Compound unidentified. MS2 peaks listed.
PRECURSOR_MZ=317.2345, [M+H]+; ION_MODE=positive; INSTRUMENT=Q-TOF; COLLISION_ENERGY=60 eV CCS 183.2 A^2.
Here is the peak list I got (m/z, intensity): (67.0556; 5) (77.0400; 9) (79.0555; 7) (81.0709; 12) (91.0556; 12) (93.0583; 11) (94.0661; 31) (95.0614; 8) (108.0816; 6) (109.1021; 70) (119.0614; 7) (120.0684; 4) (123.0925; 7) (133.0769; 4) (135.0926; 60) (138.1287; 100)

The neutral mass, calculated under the [M+H]+ assumption, is 317.2345 - 1.0073 = 316.2272 Da.
10 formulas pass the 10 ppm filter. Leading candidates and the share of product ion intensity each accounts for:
C15H29FN4O2 -0.7 ppm, 77%
C18H28N4O +2.9 ppm, 91%
C11H25FN10 +7.8 ppm, 88%
In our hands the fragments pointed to C18H28N4O: +2.9 ppm, RDBE 7.
Major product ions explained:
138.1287 C9H16N+, loss of C9H13N3O
135.0926 C8H11N2+, loss of C10H18N2O
109.1021 C8H13+, loss of C10H16N4O
95.0614 C5H7N2+, loss of C13H22N2O
94.0661 C6H8N+, loss of C12H21N3O
93.0583 C6H7N+, loss of C12H22N3O
91.0556 C7H7+, loss of C11H22N4O
81.0709 C6H9+, loss of C12H20N4O
77.0400 C6H5+, loss of C12H24N4O
Substructure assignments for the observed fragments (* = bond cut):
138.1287 *C1NCCC2CCCCC21
135.0926 *Cc1cc(C2CC2)nn1C
109.1021 *CCC1CCCCC1*
95.0614 *Cc1cc(*)nn1C
Solution: N-[(3-cyclopropyl-1-methyl-1H-pyrazol-5-yl)methyl]-decahydroisoquinoline-1-carboxamide (C18H28N4O), SMILES Cn1nc(C2CC2)cc1CNC(=O)C1NCCC2CCCCC21.
